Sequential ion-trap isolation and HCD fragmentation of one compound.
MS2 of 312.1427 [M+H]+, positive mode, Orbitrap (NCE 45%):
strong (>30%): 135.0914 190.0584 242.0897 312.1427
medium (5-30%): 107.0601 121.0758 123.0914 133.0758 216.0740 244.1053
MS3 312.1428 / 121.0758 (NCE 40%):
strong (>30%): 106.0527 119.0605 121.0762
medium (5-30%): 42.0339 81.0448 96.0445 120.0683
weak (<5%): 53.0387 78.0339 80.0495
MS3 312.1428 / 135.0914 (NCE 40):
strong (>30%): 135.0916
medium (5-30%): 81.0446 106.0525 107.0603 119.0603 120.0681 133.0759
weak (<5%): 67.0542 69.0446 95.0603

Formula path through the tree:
C14H17F3N5+, minus C7H8F3N3 gives C7H9N2+
C14H17F3N5+, minus C6H6F3N3 gives C8H11N2+
Question: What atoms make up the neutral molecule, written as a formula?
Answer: C14H16F3N5
Question: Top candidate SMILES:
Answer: Cc1cc(C(F)(F)F)nc(N2CCC(c3ncc[nH]3)CC2)n1
